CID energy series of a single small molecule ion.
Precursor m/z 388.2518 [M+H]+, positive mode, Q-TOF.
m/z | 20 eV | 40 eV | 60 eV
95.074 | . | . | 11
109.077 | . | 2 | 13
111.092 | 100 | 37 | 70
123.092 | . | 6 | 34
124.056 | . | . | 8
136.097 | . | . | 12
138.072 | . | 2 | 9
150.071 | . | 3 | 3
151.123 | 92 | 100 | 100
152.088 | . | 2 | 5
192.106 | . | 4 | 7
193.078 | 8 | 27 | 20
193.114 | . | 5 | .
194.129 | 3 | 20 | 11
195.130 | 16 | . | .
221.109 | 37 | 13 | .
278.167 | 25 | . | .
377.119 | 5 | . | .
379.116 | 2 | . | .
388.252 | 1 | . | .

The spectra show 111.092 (C6H11N2+) as the strongest signal at low energy, with 151.123 (C9H15N2+) taking its place at high energy.
1. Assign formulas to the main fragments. 278.167 C15H21FN3O+, 221.109 C12H14FN2O+, 195.130 C11H16FN2+, 194.129 C10H16N3O+, 193.078 C10H10FN2O+, 151.123 C9H15N2+, 123.092 C7H11N2+, 111.092 C6H11N2+
2. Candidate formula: C21H30FN5O
3. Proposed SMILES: CCC(NC(=O)N1CCCN(c2ccccc2F)CC1)c1c(C)nn(C)c1C
